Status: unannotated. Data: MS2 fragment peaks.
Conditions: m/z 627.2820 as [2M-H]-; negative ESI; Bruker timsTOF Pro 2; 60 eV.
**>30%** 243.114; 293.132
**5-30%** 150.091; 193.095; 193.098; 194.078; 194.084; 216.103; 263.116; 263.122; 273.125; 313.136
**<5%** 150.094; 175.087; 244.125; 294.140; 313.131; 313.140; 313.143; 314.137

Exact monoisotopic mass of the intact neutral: 314.1442. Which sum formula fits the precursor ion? C30H39F4N4O6-. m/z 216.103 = C13H14NO2-. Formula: C15H20F2N2O3. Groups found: amide, alcohol, pyridine, pyrrolidine. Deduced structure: CC(C)Cc1cc(C(=O)N2CC(F)(F)CC2CO)cc(O)n1.
